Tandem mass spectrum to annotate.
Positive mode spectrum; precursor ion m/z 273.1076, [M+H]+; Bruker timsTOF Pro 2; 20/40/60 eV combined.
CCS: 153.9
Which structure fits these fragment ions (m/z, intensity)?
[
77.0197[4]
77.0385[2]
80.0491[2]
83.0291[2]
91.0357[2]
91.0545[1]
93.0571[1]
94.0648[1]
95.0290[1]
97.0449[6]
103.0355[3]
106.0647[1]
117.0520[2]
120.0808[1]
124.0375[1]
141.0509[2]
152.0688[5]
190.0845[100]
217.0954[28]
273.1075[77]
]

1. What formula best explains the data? C10H11F3N6
2. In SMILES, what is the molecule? FC(F)(F)C1CCCN(c2ccc3nnnn3n2)C1
